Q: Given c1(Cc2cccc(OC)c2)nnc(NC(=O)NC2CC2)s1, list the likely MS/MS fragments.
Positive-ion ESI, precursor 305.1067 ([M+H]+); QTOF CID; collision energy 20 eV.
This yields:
114.0130 43
222.0702 999
224.0674 58
248.0492 544
250.0462 34
305.1070 388
Collision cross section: 173.9
